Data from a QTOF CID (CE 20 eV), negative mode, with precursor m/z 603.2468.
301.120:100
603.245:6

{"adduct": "[2M-H]-", "formula": "C16H18N2O4", "precursor_ion": "C32H35N4O8-", "rdbe": "9", "smiles": "c1ccc2c(CC(=O)N3CCOC(C(=O)O)C3)c[nH]c2c1C", "name": "4-[2-(7-methyl-1H-indol-3-yl)acetyl]morpholine-2-carboxylic acid"}
